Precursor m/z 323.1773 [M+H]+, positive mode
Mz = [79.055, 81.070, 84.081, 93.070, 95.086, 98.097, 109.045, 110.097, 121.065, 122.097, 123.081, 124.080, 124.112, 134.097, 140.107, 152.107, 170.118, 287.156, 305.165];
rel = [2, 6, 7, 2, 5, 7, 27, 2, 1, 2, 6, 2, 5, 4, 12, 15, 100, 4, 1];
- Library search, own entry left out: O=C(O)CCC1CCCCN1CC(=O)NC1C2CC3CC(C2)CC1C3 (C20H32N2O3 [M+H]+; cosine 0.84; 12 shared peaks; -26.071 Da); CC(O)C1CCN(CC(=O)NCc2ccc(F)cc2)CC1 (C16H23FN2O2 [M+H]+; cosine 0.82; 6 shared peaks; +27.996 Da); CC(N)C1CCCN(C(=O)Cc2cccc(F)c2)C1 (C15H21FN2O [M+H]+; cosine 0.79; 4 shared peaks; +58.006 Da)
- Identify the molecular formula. C17H23FN2O3
- Which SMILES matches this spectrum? C(NC(=O)CN1CCCCC1CCC(=O)O)c1ccc(F)cc1
- Which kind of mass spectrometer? Bruker timsTOF Pro 2
- CE: 40 eV
- CCS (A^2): 177.7
